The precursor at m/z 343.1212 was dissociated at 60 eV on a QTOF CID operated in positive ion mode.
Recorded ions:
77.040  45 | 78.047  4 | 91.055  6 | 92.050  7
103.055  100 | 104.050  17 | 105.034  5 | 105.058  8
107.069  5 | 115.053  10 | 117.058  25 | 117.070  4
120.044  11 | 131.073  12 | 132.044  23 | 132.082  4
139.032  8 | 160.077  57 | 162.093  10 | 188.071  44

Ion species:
[M+H]+
Composition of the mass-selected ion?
C19H20ClN2O2+
What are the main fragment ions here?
188.071 C11H10NO2+; 160.077 C10H10NO+; 132.044 C8H6NO+; 131.073 C9H9N+; 117.058 C8H7N+; 104.050 C7H6N+; 103.055 C8H7+; 77.040 C6H5+
What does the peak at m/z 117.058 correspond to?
C8H7N+
Substructure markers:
77.040 = phenyl
Write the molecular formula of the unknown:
C19H19ClN2O2
What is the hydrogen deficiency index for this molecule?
11
Resolved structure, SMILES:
O=C(NCCc1cccc(Cl)c1)c1ccc(N2CCCC2=O)cc1
Name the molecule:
N-[2-(3-chlorophenyl)ethyl]-4-(2-oxopyrrolidin-1-yl)benzamide
